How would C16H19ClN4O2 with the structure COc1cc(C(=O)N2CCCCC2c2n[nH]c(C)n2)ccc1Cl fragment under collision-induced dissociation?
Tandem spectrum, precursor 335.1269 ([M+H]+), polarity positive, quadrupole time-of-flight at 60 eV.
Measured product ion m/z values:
HIGH [over 30%]: 77.039 [C6H5+] 111.000 [C6H4Cl+] 125.987 141.011 [C7H6ClO+] 169.007. MID [5 to 30%]: 75.023 [C6H3+] 113.016 [C6H6Cl+] 139.007.
Ion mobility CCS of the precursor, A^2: 181.6
